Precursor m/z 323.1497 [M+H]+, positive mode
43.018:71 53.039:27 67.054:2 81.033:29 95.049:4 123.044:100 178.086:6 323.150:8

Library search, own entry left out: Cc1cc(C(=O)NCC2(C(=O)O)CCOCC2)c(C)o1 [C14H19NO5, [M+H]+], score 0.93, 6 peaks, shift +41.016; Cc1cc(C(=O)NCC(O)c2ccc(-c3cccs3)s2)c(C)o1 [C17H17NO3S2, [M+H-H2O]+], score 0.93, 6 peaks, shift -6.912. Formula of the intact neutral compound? C18H18N4O2. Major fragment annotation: 178.086 C10H12NO2+; 123.044 C7H7O2+; 95.049 C6H7O+; 81.033 C5H5O+; 53.039 C4H5+. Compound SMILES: n1(C2CN(C(=O)c3cc(C)oc3C)C2)cc(-c2ccccc2)nn1. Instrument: Orbitrap ID-X, MSn scans merged into one pseudo-MS2. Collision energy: NCE 20/30/40/60 merged.
